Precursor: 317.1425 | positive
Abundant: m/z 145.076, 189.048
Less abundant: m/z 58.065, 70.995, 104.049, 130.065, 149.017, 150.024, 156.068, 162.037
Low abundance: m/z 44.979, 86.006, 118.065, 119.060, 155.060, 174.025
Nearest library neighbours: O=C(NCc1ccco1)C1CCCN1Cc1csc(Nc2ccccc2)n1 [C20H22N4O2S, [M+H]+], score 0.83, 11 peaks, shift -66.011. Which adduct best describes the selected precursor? [M+H]+. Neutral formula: C16H20N4OS. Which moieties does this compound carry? lactam; tertiary amine; aniline nitrogen; benzene ring; thiazole. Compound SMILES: c1cccc(Nc2nc(CN(C)C3CCN(C)C3=O)cs2)c1. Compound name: 1-methyl-3-[methyl({[2-(phenylamino)-1,3-thiazol-4-yl]methyl})amino]pyrrolidin-2-one. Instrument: Orbitrap ID-X. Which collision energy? NCE 60%.
